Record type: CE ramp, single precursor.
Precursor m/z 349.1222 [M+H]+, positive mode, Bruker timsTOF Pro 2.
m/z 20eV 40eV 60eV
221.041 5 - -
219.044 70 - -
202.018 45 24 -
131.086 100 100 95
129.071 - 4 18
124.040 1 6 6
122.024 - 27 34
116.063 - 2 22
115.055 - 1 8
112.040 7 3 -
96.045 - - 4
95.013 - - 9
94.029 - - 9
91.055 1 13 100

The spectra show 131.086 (C10H11+) as the strongest signal at low energy, with 91.055 (C7H7+) taking its place at high energy.
Q: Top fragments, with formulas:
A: 202.018 C7H8NO4S+; 131.086 C10H11+; 129.071 C10H9+; 122.024 C6H4NO2+; 116.063 C9H8+; 91.055 C7H7+
Q: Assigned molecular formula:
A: C17H20N2O4S
Q: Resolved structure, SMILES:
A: CS(=O)(=O)NCc1ccc(C(=O)NC2CCCc3ccccc32)o1
